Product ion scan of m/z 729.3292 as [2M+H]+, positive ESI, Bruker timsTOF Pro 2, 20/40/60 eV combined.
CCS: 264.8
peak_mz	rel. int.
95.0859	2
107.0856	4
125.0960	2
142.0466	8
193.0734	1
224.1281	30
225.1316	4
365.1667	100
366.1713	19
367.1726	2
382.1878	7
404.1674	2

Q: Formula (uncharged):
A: C19H22F2N2O3
Q: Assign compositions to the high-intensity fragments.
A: 365.1667 C19H23F2N2O3+, 224.1281 C12H18NO3+, 142.0466 C7H6F2N+, 107.0856 C8H11+
Q: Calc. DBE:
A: 9
Q: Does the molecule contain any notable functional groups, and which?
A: amide, lactam, benzene ring, aryl fluoride
Q: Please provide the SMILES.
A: O=C(C1CC(=O)N(c2cc(F)cc(F)c2)C1)N1CC(C2CCOCC2)C1
